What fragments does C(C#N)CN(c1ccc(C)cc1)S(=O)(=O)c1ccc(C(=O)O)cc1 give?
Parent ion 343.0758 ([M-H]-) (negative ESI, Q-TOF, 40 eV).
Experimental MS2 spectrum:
# Product m/z | int | assignment
63.9637 | 2 | O2S-
76.0324 | 38 | C6H4-
120.0224 | 6 | C7H4O2-
139.9939 | 100 | C6H4O2S-
181.0908 | 2 | 
CCS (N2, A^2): 186.5
